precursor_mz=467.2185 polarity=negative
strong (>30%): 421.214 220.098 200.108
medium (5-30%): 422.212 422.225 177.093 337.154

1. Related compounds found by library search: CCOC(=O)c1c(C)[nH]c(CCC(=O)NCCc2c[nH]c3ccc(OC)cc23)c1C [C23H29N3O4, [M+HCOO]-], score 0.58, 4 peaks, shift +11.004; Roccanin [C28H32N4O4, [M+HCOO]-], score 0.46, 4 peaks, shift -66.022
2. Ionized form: [M+HCOO]-
3. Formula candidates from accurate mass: C25H30N2O4 (-0.6 ppm), C18H36ClN4O3P (-2.5 ppm), C19H36Cl2N4O2 (-2.9 ppm), C13H33F2N6O5P (-3.6 ppm); 97 CHNOPSFCl formulas within 10 ppm
4. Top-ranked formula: C25H30N2O4
5. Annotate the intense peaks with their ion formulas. 421.214 C25H29N2O4-; 220.098 C12H14NO3-; 200.108 C13H14NO-
6. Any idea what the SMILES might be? O=C(NCc1ccccc1)C1CCN(C(=O)c2cccc(OCC3CCCO3)c2)CC1
7. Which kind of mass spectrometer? Bruker timsTOF Pro 2
8. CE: 40 eV
9. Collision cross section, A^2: 213.6
